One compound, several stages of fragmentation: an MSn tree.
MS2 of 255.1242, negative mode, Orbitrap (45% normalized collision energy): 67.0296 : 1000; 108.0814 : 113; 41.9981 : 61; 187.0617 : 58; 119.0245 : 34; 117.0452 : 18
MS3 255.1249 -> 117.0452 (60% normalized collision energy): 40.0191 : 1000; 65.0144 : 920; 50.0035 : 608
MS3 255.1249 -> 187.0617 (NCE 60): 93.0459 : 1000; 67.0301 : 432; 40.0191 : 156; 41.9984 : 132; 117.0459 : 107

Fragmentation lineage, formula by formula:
C14H15N4O- -(C7H10N2O)-> C7H5N2-
C14H15N4O- -(C5H8)-> C9H7N4O-
1. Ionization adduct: [M-H]-
2. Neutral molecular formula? C14H16N4O
3. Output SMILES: O=C(Nc1ccncc1)c1ccnn1C1CCCC1
